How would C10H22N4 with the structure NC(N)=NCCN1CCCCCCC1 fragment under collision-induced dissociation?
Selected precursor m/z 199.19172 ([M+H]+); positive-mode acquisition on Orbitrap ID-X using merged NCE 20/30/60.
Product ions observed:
+++, > 30 %: 140.14311 199.19154 86.07092 | ++, 5–30 %: 55.05392 44.04926 72.08032 58.06479 | +, ≤ 5 %: 56.04917 69.06943
